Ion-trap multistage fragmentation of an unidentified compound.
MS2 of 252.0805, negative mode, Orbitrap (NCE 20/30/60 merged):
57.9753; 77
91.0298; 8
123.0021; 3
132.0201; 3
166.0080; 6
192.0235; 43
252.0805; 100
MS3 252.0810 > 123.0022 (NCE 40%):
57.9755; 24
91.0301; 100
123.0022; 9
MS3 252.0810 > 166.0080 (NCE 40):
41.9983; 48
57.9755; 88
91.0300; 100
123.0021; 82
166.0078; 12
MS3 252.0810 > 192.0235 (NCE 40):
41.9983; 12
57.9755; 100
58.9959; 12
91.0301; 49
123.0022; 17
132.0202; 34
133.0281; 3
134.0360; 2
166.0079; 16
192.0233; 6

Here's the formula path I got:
C11H14N3O2S- -(C5H10O)-> C6H4N3OS-
C11H14N3O2S- -(C3H8O)-> C8H6N3OS-
1. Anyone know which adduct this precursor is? [M-H]-
2. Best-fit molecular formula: C11H15N3O2S
3. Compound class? Organoheterocyclic compounds > Pyrrolopyrimidines
4. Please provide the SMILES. [nH]1c(=O)c2[nH]ccc2n(CCOC(C)C)c1=S
5. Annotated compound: Verdiperstat
